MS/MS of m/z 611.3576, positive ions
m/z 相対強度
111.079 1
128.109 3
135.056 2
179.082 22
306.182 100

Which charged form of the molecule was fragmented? [2M+H]+. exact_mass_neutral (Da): 305.1739. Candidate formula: C16H23N3O3. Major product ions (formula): 306.182 C16H24N3O3+, 179.082 C9H11N2O2+. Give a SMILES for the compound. CC1Cc2c(C(=O)N3CC4(CCCCO4)C3)n[nH]c2C(C)O1. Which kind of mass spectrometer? Bruker timsTOF Pro 2. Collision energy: 20/40/60 eV combined. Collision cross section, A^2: 260.7.
